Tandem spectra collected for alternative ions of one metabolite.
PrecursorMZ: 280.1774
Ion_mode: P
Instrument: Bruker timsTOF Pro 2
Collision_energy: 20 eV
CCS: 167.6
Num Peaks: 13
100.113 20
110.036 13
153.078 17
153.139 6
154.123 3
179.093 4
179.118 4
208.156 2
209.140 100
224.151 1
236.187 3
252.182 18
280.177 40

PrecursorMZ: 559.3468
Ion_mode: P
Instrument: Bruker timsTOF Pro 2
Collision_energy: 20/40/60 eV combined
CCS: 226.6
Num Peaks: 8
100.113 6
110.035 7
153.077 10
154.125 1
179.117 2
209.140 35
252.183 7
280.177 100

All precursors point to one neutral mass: 279.1701 from 280.1774 as [M+H]+, 279.1698 from 559.3468 as [2M+H]+.
Anyone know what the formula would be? C13H21N5O2. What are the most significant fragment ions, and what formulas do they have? from the [2M+H]+ precursor, 280.177 C13H22N5O2+, 252.183 C12H22N5O+, 209.140 C10H17N4O+, 153.077 C6H9N4O+, 110.035 C4H4N3O+. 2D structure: CC(C)CN1CCN(C(=O)c2cnn(C)n2)C(C)C1=O. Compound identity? 3-methyl-4-(2-methyl-2H-1,2,3-triazole-4-carbonyl)-1-(2-methylpropyl)piperazin-2-one.
